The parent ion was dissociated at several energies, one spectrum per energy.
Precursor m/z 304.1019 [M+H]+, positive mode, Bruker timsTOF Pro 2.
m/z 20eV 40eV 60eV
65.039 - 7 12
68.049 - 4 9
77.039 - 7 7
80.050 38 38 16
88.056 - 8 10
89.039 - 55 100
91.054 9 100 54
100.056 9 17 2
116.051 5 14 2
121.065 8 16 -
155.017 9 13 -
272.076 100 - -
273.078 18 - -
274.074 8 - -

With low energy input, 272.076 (C12H15FNO3S+) is the prominent product ion; with high energy input, 89.039 (C7H5+) is.
Which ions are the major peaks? 272.076 C12H15FNO3S+, 155.017 C7H7O2S+, 116.051 C5H7FNO+, 100.056 C5H7FN+, 91.054 C7H7+, 89.039 C7H5+, 80.050 C5H6N+, 65.039 C5H5+. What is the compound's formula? C13H18FNO4S. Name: [(2S,4S)-4-fluoro-1-[3-(methoxymethyl)benzenesulfonyl]pyrrolidin-2-yl]methanol. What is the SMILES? COCc1cccc(S(=O)(=O)N2CC(F)CC2CO)c1.
